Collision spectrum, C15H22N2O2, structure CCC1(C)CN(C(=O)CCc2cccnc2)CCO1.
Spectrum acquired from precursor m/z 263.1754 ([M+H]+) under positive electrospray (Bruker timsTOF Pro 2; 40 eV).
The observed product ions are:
> 30 %: m/z 106.066 [C7H8N+] / 130.123 [C7H16NO+] / 134.061 [C8H8NO+]
5–30 %: m/z 78.035 [C5H4N+] / 92.050 [C6H6N+] / 93.058 [C6H7N+] / 152.071 [C8H10NO2+] / 178.087 [C10H12NO2+]
≤ 5 %: m/z 69.071 [C5H9+] / 79.055 [C6H7+] / 112.113 [C7H14N+] / 195.114 [C10H15N2O2+]
